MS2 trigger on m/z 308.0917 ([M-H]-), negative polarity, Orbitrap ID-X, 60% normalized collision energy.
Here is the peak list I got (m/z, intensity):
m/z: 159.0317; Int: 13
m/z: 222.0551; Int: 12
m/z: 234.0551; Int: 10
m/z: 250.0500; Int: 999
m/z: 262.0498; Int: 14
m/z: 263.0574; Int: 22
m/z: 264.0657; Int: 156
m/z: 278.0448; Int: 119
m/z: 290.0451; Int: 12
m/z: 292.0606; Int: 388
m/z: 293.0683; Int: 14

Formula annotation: C18H15NO4
Proposed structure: COc1cc2[nH]cc(C(=O)c3ccccc3)c(=O)c2cc1OC
